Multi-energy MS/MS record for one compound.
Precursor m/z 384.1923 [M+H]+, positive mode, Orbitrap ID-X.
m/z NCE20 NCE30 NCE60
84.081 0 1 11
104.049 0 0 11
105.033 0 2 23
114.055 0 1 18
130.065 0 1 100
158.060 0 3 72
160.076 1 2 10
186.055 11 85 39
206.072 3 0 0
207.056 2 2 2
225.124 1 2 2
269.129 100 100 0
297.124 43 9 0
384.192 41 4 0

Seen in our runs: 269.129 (C16H17N2O2+) tops the low-energy scan, 130.065 (C9H8N+) tops the high-energy scan.
Neutral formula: C21H25N3O4
Output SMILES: Cc1nc(-c2ccccc2)oc1C(=O)N1CCCCC1C(=O)N1CCOCC1
Proper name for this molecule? 4-[1-(4-methyl-2-phenyl-1,3-oxazole-5-carbonyl)piperidine-2-carbonyl]morpholine
